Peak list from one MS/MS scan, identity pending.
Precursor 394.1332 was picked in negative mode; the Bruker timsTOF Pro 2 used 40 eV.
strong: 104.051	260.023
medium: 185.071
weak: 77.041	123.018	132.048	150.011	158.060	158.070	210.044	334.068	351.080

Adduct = [M-H]-
Neutral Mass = 395.1401
Formula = C22H22ClN3O2
Rdbe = 13
Groups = amide, benzene ring, aryl chloride
Smiles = Clc1ccc(C(NC(=O)c2ccc(=O)n(Cc3ccccc3)n2)C(C)C)cc1
